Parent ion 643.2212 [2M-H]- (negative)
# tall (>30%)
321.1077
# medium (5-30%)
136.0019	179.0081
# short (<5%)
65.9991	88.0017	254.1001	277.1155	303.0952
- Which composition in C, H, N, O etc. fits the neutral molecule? C13H17F3N2O4
- Determine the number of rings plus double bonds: 5
- Detected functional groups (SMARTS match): carboxylic acid; amide; trifluoromethyl
- Putative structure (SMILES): CC(C)CC(CNC(=O)c1ncoc1C(F)(F)F)CC(=O)O
- MS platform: Bruker timsTOF Pro 2
- Energy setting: stepped 20/40/60 eV
- Collision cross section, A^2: 233.4
